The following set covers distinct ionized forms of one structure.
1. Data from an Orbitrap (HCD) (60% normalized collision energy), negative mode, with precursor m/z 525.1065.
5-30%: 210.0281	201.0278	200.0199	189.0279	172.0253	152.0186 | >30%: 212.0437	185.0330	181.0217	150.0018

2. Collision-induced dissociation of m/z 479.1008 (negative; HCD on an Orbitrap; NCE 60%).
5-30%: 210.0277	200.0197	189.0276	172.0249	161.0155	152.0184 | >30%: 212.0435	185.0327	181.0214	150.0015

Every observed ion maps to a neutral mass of 480.1083 from 525.1065 as [M+HCOO]-; 480.1081 from 479.1008 as [M-H]-.
{"formula": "C21H19F3N4O4S", "fragments": "from the [M+HCOO]- precursor, 212.0437 C9H5F3N3-; 185.0330 C8H4F3N2-; 150.0018 C7H4NOS-", "smiles": "Cc1cc(CSc2ccccc2C(=O)NCCNc2ccc(C(F)(F)F)cc2[N+](=O)[O-])on1"}
